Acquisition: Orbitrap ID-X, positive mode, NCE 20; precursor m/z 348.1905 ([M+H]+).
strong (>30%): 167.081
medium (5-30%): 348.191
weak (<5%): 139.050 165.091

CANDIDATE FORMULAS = C19H26FN3S (+0.2 ppm), C9H24F3N9S (+1.4 ppm), C18H25N3O4 (-3.7 ppm); 18 CHNOPSFCl formulas within 5 ppm
FORMULA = C18H25N3O4
SMILES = CCOc1nn(CC)cc1C(=O)NCCc1ccc(OC)c(OC)c1
